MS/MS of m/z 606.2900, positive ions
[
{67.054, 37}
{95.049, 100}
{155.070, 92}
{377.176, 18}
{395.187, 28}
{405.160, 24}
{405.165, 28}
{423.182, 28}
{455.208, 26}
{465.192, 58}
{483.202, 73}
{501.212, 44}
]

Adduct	[M+NH4]+
Formula	C31H40O11
Precursor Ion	C31H44NO11+
Np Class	Terpenoids; Triterpenoids; Limonoids
Groups	ester, lactone, ketone, alcohol, methoxy, furan, epoxide
Smiles	COC(=O)C(O)C1C(C)(C)C(OC(=O)C(C)C)C2(O)C(=O)C1(C)C1CCC3(C)C(c4ccoc4)OC(=O)CC3C13OC23
Instrument	Orbitrap ID-X
Collision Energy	NCE 15/20/60 merged
